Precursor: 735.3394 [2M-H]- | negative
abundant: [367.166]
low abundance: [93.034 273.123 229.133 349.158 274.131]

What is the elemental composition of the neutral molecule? C21H24N2O4
Proposed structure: c1cc(COc2ccccc2)ccc1CNC(=O)CN1CCCC1C(=O)O
Which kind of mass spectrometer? Bruker timsTOF Pro 2
Energy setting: 40 eV
CCS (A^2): 265.3
